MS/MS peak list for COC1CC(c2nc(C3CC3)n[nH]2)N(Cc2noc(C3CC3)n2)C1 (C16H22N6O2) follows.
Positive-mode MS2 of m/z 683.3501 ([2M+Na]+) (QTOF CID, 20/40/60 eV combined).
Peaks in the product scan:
# Mass, Abund
136.0889, 3
189.1139, 2
221.1412, 44
353.1706, 100
CCS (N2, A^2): 255.7
